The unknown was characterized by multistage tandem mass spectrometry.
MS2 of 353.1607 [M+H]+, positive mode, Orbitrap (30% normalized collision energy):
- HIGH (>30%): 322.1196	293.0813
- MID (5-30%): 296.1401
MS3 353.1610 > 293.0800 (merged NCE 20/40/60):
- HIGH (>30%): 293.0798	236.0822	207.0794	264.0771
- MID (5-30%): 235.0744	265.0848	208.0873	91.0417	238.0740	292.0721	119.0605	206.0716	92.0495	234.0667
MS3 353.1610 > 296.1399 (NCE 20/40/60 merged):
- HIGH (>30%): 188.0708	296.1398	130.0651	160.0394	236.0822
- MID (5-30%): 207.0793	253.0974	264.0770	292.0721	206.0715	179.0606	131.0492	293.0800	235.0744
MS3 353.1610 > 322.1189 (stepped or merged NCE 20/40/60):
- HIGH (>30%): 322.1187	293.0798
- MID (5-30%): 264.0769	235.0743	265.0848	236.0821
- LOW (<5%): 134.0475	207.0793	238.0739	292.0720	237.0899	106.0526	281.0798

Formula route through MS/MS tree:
C19H21N4O3+ -(C3H10N)-> C16H11N3O3+
C19H21N4O3+ -(C2H3NO)-> C17H18N3O2+
C19H21N4O3+ -(CH5N)-> C18H16N3O3+
1. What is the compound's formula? C19H20N4O3
2. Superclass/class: Organoheterocyclic compounds > Benzodiazepines
3. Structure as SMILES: c12cc3c(cc1CC(C)N(C(=O)NC)N=C2c1ccc(N)cc1)OCO3
